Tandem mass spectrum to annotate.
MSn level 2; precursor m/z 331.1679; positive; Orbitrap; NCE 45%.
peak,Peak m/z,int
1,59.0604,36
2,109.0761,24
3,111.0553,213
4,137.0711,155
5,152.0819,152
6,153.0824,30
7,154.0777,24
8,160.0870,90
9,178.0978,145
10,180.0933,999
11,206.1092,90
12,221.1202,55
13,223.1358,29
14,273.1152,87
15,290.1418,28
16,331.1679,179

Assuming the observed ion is [M+H]+, M is 331.1679 - 1.0073 = 330.1606 Da.
Even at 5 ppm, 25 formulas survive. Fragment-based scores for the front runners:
C8H21ClF2N10 -0.3 ppm, 87%
C16H19FN6O +0.6 ppm, 100%
C18H23ClN4 -1.5 ppm, 89%
C13H20F2N6O2 -2.9 ppm, 100%
C14H24FN4O2P -4.4 ppm, 95%
Equal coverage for C16H19FN6O and C13H20F2N6O2 in the MS/MS; the formula we report is C16H19FN6O (+0.6 ppm, RDBE 10).
Main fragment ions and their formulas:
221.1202 C11H14FN4+, loss of C5H6N2O
206.1092 C11H13FN3+, loss of C5H7N3O
180.0933 C9H11FN3+, loss of C7H9N3O
178.0978 C9H12N3O+, loss of C7H8FN3
160.0870 C9H10N3+, loss of C7H10FN3O
152.0819 C7H10N3O+, loss of C9H10FN3
137.0711 C7H9N2O+, loss of C9H11FN4
111.0553 C5H7N2O+, loss of C11H13FN4
Structural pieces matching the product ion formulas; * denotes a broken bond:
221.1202 *N1CCN(c2ncnc(C3CC3)c2F)CC1
206.1092 *CCN(CC*)c1ncnc(C2CC2)c1F
178.0978 *CCN(CC*)c1cc(=O)n(C)cn1
111.0553 *c1cc(=O)n(C)cn1
Conclusion: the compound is Cn1cnc(N2CCN(c3ncnc(C4CC4)c3F)CC2)cc1=O, formula C16H19FN6O.
